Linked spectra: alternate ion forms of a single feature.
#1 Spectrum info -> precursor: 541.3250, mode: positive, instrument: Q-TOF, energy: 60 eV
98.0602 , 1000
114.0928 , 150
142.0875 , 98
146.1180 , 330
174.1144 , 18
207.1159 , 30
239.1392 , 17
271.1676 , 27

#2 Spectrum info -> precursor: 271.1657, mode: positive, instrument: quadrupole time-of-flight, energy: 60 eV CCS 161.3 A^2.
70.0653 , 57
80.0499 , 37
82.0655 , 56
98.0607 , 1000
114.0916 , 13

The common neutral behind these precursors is 270.1589 from 541.3250 as [2M+H]+, 270.1584 from 271.1657 as [M+H]+.
Which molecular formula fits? C13H22N2O4. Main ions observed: from the [2M+H]+ precursor, 146.1180 C7H16NO2+, 142.0875 C7H12NO2+, 114.0928 C6H12NO+, 98.0602 C5H8NO+. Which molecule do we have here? 5-[(2S,4S)-4-methoxy-2-(methoxymethyl)pyrrolidine-1-carbonyl]-1-methylpyrrolidin-2-one. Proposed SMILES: COCC1CC(OC)CN1C(=O)C1CCC(=O)N1C.
